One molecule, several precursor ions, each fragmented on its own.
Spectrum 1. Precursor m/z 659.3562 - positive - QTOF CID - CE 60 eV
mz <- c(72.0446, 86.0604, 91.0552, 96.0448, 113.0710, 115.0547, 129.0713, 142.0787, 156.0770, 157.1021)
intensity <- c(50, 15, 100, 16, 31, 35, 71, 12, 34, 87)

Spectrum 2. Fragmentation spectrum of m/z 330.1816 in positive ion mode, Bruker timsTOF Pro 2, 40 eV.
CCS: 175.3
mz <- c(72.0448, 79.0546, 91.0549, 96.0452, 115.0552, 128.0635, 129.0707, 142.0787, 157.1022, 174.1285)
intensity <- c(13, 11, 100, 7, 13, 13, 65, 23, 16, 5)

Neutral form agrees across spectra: 329.1745 from 659.3562 as [2M+H]+, 329.1743 from 330.1816 as [M+H]+.
Q: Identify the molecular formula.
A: C18H23N3O3
Q: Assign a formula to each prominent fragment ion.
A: from the [M+H]+ precursor, 157.1022 C12H13+, 142.0787 C11H10+, 129.0707 C10H9+, 115.0552 C9H7+, 91.0549 C7H7+
Q: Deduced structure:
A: Cc1noc(C)c1NC(=O)NC(c1ccccc1)C1(CO)CCC1
